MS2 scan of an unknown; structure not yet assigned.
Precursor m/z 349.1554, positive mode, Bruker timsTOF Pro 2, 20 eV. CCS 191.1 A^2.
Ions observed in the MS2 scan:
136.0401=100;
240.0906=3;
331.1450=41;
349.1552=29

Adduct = [M+H]+
Neutral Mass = 348.1474
Formula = C21H20N2O3
Smiles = Cc1ccc(C(=O)Nc2ccc(OCc3ccccc3)cc2C)c(=O)[nH]1
Name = N-[4-(benzyloxy)-2-methylphenyl]-6-methyl-2-oxo-1,2-dihydropyridine-3-carboxamide
